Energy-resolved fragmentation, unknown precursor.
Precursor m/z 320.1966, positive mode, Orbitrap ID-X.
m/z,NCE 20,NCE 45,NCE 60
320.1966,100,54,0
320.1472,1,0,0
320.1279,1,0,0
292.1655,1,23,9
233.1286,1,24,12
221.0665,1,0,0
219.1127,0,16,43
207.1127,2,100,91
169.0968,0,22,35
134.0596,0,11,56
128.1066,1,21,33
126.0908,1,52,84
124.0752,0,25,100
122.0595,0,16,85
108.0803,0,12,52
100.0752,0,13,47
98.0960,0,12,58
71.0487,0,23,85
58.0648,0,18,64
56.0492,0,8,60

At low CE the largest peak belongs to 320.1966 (C17H26N3O3+); by high CE, 124.0752 (C7H10NO+) is largest.
{"adduct": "[M+H]+", "fragments": "292.1655 C15H22N3O3+; 233.1286 C13H17N2O2+; 219.1127 C12H15N2O2+; 207.1127 C11H15N2O2+; 169.0968 C8H13N2O2+; 134.0596 C8H8NO+; 128.1066 C7H14NO+; 126.0908 C7H12NO+", "formula": "C17H25N3O3", "smiles": "O=C(c1noc2c1CCCC2)N1CCCN(C2CCOC2)CC1", "name": "3-[4-(oxolan-3-yl)-1,4-diazepane-1-carbonyl]-4,5,6,7-tetrahydro-1,2-benzoxazole"}
